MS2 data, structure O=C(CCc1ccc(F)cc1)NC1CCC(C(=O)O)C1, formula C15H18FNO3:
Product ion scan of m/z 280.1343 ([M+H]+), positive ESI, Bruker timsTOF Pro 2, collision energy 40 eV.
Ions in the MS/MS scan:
major (>30%): 109.045 [C7H6F+], 112.076 [C6H10NO+], 123.061 [C8H8F+]
moderate (5-30%): 69.070 [C5H9+], 103.054 [C8H7+]
minor (<5%): 67.054 [C5H7+], 84.044 [C4H6NO+], 84.081 [C5H10N+], 130.086 [C6H12NO2+]
